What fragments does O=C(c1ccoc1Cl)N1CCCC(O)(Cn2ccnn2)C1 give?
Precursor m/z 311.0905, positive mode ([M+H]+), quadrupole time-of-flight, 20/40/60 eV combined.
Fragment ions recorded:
          m/z интенсивность
===========================
      311.091            94
      224.049           113
      212.048            71
      128.974          1000
       96.081            33
       86.963           109
       72.984            51
CCS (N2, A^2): 165.7
